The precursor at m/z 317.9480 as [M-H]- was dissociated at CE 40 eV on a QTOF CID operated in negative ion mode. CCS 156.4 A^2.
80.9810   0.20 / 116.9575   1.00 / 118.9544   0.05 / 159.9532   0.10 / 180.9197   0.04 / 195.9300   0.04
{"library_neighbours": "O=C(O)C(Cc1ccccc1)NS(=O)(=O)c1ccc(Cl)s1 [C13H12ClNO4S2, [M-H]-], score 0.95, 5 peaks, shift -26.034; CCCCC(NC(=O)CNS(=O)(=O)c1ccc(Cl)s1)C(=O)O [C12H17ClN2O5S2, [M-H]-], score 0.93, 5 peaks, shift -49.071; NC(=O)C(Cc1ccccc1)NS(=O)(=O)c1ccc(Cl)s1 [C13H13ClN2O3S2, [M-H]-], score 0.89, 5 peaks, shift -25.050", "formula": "C8H8ClF2NO4S2", "name": "2-(5-chlorothiophene-2-sulfonamido)-4,4-difluorobutanoic acid", "smiles": "O=C(O)C(CC(F)F)NS(=O)(=O)c1ccc(Cl)s1"}
